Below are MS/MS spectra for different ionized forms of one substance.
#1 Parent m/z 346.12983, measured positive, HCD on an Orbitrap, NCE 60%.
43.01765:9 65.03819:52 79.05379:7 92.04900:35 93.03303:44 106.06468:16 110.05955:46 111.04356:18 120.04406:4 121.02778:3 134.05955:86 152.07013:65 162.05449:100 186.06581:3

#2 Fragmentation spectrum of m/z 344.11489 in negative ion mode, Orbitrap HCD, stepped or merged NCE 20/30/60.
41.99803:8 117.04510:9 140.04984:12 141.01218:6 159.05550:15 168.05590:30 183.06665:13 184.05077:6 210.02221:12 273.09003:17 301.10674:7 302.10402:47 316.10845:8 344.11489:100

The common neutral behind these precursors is 345.1226 from 346.12983 as [M+H]+; 345.1222 from 344.11489 as [M-H]-.
1. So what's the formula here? C19H15N5O2
2. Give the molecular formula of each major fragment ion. from the [M+H]+ precursor, 134.05955 C8H8NO+, 106.06468 C7H8N+, 92.04900 C6H6N+, 79.05379 C6H7+, 43.01765 C2H3O+
3. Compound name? N-(3-{3-[3-(1H-PYRAZOL-5-YL)PHENYL]-1,2,4-OXADIAZOL-5-YL}PHENYL)ACETAMIDE
4. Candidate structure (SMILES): CC(=O)Nc1cccc(-c2nc(-c3cccc(-c4ccn[nH]4)c3)no2)c1
